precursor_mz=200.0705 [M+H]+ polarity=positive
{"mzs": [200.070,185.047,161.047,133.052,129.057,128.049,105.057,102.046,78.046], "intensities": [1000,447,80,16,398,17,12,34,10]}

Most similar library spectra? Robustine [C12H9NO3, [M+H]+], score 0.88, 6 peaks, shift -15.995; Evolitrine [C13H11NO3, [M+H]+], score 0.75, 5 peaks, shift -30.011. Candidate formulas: C12H9NO2 (-0.5 ppm), C4H11ClFN5O (-2.0 ppm), C7H10ClN5 (+3.8 ppm), C5H9N7S (-4.0 ppm). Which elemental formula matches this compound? C12H9NO2. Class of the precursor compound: Organoheterocyclic compounds > Quinolines and derivatives > Furanoquinolines. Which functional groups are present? methoxy, benzene ring, pyridine, furan. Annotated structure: c12ccccc1nc1occc1c2OC. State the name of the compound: Dictamnine. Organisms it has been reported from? Dictamnus dasycarpus, Ruta graveolens, among others. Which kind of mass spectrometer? Orbitrap ID-X. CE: merged NCE 20/60.
